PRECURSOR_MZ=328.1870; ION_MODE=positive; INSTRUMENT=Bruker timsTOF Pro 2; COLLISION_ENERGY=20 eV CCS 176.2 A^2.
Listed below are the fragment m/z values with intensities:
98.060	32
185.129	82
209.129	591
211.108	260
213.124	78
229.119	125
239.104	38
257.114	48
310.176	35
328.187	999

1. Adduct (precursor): [M+H]+
2. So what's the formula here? C15H25N3O5
3. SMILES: CC(O)(CNC(=O)C1CCCN(C(=O)N2CCCC2)C1)C(=O)O
